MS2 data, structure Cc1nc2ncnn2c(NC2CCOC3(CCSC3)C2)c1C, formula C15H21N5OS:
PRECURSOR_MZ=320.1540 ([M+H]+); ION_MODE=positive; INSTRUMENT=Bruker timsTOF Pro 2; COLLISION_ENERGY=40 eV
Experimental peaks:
-----
93.0702 <9> (C7H9+)
109.0512 <6>
164.0940 <100> (C7H10N5+)
190.1097 <15> (C9H12N5+)
202.1091 <6> (C10H12N5+)
220.1201 <9> (C10H14N5O+)
320.1554 <9> (C15H22N5OS+)
-----
Collision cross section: 176.6
